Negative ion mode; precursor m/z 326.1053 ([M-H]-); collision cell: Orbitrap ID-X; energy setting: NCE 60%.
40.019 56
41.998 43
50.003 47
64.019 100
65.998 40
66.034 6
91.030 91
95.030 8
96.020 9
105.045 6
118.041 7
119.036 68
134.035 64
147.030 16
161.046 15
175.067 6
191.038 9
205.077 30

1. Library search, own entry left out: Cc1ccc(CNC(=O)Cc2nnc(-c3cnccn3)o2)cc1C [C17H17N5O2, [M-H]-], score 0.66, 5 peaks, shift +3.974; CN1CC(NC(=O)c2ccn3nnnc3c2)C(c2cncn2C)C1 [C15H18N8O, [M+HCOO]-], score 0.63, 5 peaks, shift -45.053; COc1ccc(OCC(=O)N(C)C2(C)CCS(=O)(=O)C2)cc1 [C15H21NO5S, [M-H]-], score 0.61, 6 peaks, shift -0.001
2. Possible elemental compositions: C16H14FN5O2 (-1.8 ppm), C19H21NS2 (+3.2 ppm), C17H18N3O2P (-3.3 ppm), C11H17F4N5S (-4.6 ppm); 26 CHNOPSFCl formulas within 5 ppm
3. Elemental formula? C16H14FN5O2
4. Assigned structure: C(C(=O)NC(C)c1ccc(F)cc1)c1nnc(-c2cnccn2)o1
5. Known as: N-[1-(4-FLUOROPHENYL)ETHYL]-2-[5-(PYRAZIN-2-YL)-1,3,4-OXADIAZOL-2-YL]ACETAMIDE
